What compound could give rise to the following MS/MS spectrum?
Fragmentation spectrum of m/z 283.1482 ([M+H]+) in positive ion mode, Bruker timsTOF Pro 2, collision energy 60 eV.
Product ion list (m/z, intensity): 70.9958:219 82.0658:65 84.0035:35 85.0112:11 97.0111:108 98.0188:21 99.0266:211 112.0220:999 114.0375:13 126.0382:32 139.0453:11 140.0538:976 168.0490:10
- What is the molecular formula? C14H22N2O2S
- Please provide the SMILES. COCC1CCC1NC(=O)CCCc1csc(C)n1
- Exam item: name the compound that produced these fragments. N-[(1R,2S)-2-(methoxymethyl)cyclobutyl]-4-(2-methyl-1,3-thiazol-4-yl)butanamide
